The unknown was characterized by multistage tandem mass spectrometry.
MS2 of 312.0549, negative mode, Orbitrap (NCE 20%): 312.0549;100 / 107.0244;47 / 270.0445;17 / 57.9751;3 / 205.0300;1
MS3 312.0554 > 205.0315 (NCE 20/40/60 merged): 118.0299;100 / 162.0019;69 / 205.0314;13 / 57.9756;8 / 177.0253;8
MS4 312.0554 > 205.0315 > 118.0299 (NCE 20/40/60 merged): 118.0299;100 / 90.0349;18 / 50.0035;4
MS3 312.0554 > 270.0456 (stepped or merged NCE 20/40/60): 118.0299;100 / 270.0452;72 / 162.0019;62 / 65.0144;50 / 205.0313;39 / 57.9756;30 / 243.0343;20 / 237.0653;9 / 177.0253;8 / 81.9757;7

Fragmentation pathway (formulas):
C14H10N5O2S- -(C2H2O)-> C12H8N5OS-
Precursor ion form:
[M-H]-
So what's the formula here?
C14H11N5O2S
What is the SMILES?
c1(-c2cnoc2C)nn2c(-c3ccc(OC)cc3)nnc2s1
